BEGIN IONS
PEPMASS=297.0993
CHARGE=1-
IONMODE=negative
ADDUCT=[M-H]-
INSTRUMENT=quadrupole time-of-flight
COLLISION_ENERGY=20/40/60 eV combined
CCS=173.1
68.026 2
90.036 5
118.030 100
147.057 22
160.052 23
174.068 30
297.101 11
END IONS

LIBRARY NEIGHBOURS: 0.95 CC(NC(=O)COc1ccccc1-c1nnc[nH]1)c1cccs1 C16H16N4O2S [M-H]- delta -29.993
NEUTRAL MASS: 298.1066
CANDIDATE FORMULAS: C15H14N4O3 (0.0 ppm), C13H19N2O4P (-5.6 ppm), C11H22O7S (-6.9 ppm), C13H21F3S2 (+9.7 ppm); 38 CHNOPSFCl formulas within 10 ppm
FORMULA: C15H14N4O3
FRAGMENTS: 174.068 C9H8N3O-; 160.052 C8H6N3O-; 118.030 C7H4NO-; 90.036 C6H4N-
SMILES: O=C(COc1ccccc1-c1nnc[nH]1)NCc1ccco1
NAME: N-[(furan-2-yl)methyl]-2-[2-(4H-1,2,4-triazol-3-yl)phenoxy]acetamide
